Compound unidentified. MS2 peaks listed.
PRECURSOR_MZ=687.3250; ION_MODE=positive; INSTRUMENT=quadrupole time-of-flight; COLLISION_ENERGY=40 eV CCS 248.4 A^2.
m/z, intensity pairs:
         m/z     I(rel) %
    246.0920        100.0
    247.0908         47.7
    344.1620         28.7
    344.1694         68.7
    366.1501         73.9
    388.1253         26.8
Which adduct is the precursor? [2M+H]+. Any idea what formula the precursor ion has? C40H45F2N2O6+. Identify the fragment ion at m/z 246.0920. C14H13FNO2+. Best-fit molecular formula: C20H22FNO3. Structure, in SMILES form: O=C(NC(CCO)C1CC1)c1cccc(COc2cccc(F)c2)c1.
